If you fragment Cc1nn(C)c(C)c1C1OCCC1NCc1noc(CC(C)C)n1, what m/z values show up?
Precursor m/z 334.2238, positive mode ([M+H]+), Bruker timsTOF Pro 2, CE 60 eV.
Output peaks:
s (30-100%): [123.0926]
m (5-30%): [111.0922,162.1035,174.1036,137.1084,147.0932,109.0779,135.0923,149.1058,84.0562]
w (0-5%): [148.0874,98.0606]
CCS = 181.1
